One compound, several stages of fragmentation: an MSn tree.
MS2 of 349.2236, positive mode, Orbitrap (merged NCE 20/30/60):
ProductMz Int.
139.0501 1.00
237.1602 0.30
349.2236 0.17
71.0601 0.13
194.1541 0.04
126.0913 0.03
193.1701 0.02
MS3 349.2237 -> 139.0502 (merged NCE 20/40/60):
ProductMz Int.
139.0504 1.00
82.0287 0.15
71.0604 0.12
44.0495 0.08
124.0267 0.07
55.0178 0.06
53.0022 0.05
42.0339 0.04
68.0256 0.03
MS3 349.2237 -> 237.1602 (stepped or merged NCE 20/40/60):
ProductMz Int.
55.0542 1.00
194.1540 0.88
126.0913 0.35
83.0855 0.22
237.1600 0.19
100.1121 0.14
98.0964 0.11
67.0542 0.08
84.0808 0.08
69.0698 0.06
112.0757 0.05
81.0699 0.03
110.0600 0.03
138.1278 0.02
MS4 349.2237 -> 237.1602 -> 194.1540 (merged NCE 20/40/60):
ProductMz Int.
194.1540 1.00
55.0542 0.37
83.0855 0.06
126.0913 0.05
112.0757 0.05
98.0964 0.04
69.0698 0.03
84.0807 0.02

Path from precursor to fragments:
C18H29N4O3+ -(C12H22N2O)-> C6H7N2O2+
C18H29N4O3+ -(C5H8N2O)-> C13H21N2O2+ -(CHNO)-> C12H20NO+
Adduct: [M+H]+
Formula: C18H28N4O3
Smiles: COc1nn(C)cc1C(=O)N1CCC(C(=O)N2CCCC(C)C2)CC1
